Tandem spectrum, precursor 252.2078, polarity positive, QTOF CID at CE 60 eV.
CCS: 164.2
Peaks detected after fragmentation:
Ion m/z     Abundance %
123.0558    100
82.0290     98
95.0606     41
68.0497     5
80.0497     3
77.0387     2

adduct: [M+H]+
formula: C14H25N3O
smiles: CCC(CC)CN(CC)C(=O)c1nc(C)[nH]c1C
